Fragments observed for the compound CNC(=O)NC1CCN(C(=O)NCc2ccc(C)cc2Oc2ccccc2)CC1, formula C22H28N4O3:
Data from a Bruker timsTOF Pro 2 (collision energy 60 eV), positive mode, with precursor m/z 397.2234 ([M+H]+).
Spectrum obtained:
182.073 68
181.066 64 C13H9O+
179.086 34 C14H11+
169.102 47 C13H13+
154.078 100 C12H10+
153.070 36 C12H9+
141.071 36 C11H9+
91.054 34 C7H7+
